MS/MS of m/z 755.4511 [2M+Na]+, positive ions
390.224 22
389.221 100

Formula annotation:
C23H30N2O2
Instrument:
Bruker timsTOF Pro 2
Collision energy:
60 eV
CCS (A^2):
268.4
